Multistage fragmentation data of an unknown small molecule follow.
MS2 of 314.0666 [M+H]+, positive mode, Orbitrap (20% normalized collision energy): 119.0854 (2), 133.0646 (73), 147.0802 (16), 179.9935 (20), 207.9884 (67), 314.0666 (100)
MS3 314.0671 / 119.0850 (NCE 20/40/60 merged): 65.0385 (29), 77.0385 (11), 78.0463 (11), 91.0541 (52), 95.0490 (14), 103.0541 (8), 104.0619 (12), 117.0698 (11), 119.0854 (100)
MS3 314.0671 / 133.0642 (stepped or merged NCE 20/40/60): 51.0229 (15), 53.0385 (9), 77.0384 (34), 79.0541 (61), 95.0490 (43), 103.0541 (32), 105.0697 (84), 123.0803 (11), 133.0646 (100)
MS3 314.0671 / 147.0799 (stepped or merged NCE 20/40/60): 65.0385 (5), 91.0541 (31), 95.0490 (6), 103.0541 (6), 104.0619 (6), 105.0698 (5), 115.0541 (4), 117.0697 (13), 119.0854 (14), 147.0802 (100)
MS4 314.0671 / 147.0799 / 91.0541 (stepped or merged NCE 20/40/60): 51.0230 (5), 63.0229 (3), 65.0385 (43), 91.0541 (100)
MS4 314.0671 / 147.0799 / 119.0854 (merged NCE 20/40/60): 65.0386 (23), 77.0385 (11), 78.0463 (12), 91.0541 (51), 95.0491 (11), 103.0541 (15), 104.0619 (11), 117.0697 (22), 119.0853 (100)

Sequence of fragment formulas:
C17H16NOS2+, minus C8H5NOS2 gives C9H11+
C17H16NOS2+, minus C8H7NS2 gives C9H9O+
C17H16NOS2+, minus C7H5NS2 gives C10H11O+, minus C3H4O gives C7H7+
C17H16NOS2+, minus C7H5NS2 gives C10H11O+, minus CO gives C9H11+
Question: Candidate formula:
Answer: C17H15NOS2
Question: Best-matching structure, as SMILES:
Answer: Cc1ccc(C(=O)CSc2nc3ccccc3s2)c(C)c1
